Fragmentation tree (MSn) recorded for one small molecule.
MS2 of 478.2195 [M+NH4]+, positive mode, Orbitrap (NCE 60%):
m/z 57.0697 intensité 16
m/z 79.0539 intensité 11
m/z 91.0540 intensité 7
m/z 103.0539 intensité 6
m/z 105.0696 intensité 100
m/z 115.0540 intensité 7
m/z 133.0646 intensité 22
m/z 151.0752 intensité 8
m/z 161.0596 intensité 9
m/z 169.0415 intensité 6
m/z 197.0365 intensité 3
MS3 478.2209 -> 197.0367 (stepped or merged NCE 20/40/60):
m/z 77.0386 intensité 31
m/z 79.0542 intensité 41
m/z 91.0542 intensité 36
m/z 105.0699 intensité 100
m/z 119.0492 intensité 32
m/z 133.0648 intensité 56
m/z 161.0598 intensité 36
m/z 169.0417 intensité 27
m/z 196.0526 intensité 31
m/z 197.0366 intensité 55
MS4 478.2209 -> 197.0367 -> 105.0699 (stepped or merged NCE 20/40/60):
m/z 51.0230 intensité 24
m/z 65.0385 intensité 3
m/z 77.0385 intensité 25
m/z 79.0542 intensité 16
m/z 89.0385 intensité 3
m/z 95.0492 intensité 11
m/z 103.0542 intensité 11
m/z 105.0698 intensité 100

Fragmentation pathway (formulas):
C22H37ClNO8+ -(C12H27NO6)-> C10H10ClO2+ -(C2HClO2)-> C8H9+
- Molecular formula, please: C22H33ClO8
- Which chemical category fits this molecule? Lipids and lipid-like molecules > Prenol lipids > Monoterpenoids
- Please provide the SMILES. CC(=O)OC1CC2C(COC(=O)CC(C)C)=COC(OC(=O)CC(C)C)C2C1(O)CCl
- What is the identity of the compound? Chlorovaltrate K
